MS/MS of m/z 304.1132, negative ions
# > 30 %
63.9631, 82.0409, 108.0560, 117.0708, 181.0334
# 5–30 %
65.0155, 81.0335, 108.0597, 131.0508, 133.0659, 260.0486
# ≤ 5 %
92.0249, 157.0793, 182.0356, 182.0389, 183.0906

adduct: [M-H]-
formula: C15H19N3O2S
fragments: 117.0708 C9H9-, 82.0409 C3H4N3-, 63.9631 O2S-
smiles: c1cc(S(=O)(=O)Nc2ccnn2C(C)C)cc2c1CCC2
instrument: Bruker timsTOF Pro 2
collision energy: 60 eV
ccs: 173.7
